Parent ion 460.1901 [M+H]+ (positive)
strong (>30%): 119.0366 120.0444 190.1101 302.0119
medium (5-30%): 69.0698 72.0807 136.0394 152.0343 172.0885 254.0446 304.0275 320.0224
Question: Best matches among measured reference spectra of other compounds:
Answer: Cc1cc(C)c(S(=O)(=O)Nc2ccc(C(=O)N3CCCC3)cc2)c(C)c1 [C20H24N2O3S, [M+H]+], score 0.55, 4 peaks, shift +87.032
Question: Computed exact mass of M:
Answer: 459.1828
Question: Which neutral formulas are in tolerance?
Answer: C23H29N3O5S (+0.1 ppm), C20H27F2N3O7 (+2.4 ppm), C14H29F4N3O9 (-2.5 ppm), C14H28F2N7O6P (+4.7 ppm); 98 CHNOPSFCl formulas within 5 ppm
Question: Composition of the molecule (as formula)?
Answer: C23H29N3O5S
Question: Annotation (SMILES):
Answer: CC(C)CCOc1ccc(S(=O)(=O)Nc2ccc(C(=O)N3CCCC3)cc2)cc1C(N)=O
Question: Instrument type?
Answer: Orbitrap ID-X
Question: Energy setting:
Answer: NCE 60%
